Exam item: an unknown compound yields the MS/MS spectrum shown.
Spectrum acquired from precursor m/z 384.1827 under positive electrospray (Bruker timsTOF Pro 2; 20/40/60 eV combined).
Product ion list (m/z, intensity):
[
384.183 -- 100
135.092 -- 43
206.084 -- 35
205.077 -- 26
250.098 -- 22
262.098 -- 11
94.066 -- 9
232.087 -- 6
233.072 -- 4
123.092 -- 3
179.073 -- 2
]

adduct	[M+H]+
formula	C23H21N5O
smiles	Cn1nc(C2CC2)cc1CNC(=O)c1cc(-c2ccncc2)nc2ccccc12
